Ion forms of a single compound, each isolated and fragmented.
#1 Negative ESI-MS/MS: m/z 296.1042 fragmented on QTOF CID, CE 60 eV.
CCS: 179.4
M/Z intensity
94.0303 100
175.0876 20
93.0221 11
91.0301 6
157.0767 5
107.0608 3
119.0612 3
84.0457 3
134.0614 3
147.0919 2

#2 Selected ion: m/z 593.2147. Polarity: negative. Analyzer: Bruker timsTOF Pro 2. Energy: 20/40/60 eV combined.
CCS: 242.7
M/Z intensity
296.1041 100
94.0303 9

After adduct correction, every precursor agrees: 297.1115 from 296.1042 as [M-H]-; 297.1110 from 593.2147 as [2M-H]-.
What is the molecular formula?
C16H15N3O3
Main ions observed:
from the [M-H]- precursor, 175.0876 C10H11N2O-; 157.0767 C10H9N2-; 94.0303 C5H4NO-; 93.0221 C5H3NO-; 91.0301 C5H3N2-
SMILES:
O=C(Nc1cccc(N2CCCC2=O)c1)c1ccc(O)nc1
